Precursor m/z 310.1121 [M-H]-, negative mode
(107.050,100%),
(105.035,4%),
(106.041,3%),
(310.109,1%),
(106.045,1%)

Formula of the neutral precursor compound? C15H21NO4S. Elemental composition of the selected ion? C15H20NO4S-. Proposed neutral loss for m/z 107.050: C8H13NO3S. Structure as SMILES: Cc1ccc(OCCNC(=O)CC2CCS(=O)(=O)C2)cc1. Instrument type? Bruker timsTOF Pro 2. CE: 20/40/60 eV combined. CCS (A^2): 179.1.
